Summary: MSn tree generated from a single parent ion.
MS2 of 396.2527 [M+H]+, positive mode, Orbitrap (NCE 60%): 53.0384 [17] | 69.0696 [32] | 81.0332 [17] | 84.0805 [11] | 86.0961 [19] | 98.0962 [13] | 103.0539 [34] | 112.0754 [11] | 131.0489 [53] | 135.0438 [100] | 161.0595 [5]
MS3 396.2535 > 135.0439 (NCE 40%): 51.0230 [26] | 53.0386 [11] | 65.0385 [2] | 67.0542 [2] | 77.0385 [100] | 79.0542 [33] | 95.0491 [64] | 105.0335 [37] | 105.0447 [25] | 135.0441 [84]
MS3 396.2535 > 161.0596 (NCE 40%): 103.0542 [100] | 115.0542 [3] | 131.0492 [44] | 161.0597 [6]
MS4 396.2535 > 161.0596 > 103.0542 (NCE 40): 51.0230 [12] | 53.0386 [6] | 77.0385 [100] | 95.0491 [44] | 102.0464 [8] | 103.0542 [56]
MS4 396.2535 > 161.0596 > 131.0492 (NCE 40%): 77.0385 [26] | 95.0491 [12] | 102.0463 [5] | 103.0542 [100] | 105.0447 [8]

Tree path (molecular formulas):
C25H34NO3+ -(C17H27NO)-> C8H7O2+
C25H34NO3+ -(C15H25NO)-> C10H9O2+ -(C2H2O2)-> C8H7+
C25H34NO3+ -(C15H25NO)-> C10H9O2+ -(CH2O)-> C9H7O+
Formula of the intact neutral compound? C25H33NO3
Which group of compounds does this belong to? Organoheterocyclic compounds > Benzodioxoles
Identify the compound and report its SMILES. O=C(C=CC=CCCCCCCC=Cc1ccc2c(c1)OCO2)N1CCCCC1
What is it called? Piperchabamide c
Typical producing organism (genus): Piper
